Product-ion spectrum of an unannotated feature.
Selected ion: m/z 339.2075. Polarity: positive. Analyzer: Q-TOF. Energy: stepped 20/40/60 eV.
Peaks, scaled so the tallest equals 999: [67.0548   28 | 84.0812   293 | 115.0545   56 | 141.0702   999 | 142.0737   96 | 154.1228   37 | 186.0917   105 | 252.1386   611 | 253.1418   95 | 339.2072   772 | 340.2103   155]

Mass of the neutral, [M+H]+ basis: 339.2075 - 1.0073 = 338.2002 Da
At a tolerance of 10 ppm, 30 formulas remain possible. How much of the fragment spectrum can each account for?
C14H26N8S +0.3 ppm, 54%
C12H28FN6O2P +2.0 ppm, 82%
C21H26N2O2 +2.4 ppm, 89%
C14H23FN8O +6.9 ppm, 85%
The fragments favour C21H26N2O2 (+2.4 ppm; RDBE 10).
Given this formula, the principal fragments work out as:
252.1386 C17H18NO+, loss of C4H9NO
186.0917 C12H12NO+, loss of C9H15NO
154.1228 C9H16NO+, loss of C12H11NO
141.0702 C11H9+, loss of C10H18N2O2
84.0812 C5H10N+, loss of C16H17NO2
Fragment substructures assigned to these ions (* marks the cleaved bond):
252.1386 *C1CCCC1NC(=O)Cc1cccc2ccccc12
186.0917 *NC(=O)Cc1cccc2ccccc12
154.1228 *C1CCCC1N1CCC(O)C1
141.0702 *Cc1cccc2ccccc12
So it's O=C(Cc1cccc2ccccc12)NC1CCCC1N1CCC(O)C1, which fits C21H26N2O2.
